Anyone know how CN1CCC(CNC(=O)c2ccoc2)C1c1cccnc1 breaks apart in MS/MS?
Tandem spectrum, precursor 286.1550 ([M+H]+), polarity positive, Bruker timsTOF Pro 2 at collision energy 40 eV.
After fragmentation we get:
mz,intensity
80.0498,18
81.0581,3
83.0730,4
95.0135,100
96.0815,74
106.0669,7
117.0578,12
118.0662,3
120.0817,61
130.0657,10
132.0814,22
144.0817,13
146.0972,3
148.0783,2
163.1235,8
